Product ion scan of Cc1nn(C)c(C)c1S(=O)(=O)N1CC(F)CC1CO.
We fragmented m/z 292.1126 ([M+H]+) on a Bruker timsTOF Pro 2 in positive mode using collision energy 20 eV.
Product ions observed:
[82.065:4 (C5H8N+); 102.072:75 (C5H9FN+); 111.092:23 (C6H11N2+); 118.066:3 (C5H9FNO+); 162.022:3 (C5H8NO3S+); 173.038:68 (C6H9N2O2S+); 175.035:4; 191.049:5; 292.113:100 (C11H19FN3O3S+)]
CCS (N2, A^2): 159.5
